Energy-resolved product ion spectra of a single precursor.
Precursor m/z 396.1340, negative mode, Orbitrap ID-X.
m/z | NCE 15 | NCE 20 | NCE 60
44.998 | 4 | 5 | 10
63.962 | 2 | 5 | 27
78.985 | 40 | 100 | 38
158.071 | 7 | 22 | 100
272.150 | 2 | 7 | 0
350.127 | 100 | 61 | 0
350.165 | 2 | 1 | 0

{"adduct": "[M+HCOO]-", "formula": "C15H21N5O3S", "smiles": "Cc1cc(-c2ccncc2)nn1CCNC(=O)CN(C)S(C)(=O)=O"}
